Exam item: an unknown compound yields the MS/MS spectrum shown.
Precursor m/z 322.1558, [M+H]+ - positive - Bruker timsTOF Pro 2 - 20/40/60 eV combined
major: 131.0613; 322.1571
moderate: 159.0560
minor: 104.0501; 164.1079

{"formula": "C19H19N3O2", "smiles": "Cc1ccc2c(c1)N(C(=O)Cc1c[nH]c3ncccc13)CC(C)O2"}
